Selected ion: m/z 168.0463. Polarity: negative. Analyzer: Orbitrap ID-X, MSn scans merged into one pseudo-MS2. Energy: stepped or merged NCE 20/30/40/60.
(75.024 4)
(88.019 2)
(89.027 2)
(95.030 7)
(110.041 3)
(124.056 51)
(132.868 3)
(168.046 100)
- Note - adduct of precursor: [M-H]-
- Formulas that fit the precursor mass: C8H8FNO2 (-2.0 ppm), C3H9ClFN5 (+3.1 ppm), C11H7NO (+4.8 ppm)
- Empirical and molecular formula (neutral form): C8H8FNO2
- Note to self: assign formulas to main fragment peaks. 124.056 C7H7FN-, 95.030 C6H4F-, 75.024 C6H3-
- Proposed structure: c1(F)cccc(NCC(=O)O)c1
